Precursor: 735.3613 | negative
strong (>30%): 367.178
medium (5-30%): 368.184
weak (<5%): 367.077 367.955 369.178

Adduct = [2M-H]-
Formula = C20H24N4O3
Fragments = 367.178 C20H23N4O3-
Instrument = Bruker timsTOF Pro 2
Collision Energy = 20 eV
Ccs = 280.9
